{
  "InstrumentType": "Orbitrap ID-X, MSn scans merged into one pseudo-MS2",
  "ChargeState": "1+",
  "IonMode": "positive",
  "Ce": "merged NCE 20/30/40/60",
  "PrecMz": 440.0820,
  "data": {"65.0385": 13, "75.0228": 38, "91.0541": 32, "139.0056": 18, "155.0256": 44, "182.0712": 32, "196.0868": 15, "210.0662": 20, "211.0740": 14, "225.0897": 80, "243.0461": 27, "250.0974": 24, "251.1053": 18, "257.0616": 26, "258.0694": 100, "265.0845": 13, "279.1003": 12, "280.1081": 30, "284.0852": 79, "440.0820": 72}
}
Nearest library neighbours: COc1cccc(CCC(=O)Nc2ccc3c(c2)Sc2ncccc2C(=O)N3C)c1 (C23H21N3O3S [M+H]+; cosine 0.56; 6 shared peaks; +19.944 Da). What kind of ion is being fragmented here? [M+H]+. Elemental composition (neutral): C22H18ClN3O3S. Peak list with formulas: 284.0852 C15H14N3OS+, 280.1081 C16H14N3O2+, 258.0694 C13H12N3OS+, 250.0974 C15H12N3O+, 196.0868 C12H10N3+, 155.0256 C8H8ClO+, 91.0541 C7H7+, 75.0228 C6H3+. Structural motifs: amide, lactam, benzene ring, pyridine, aryl chloride. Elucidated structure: CC(Oc1cccc(Cl)c1)C(=O)Nc1ccc2c(c1)Sc1ncccc1C(=O)N2C.
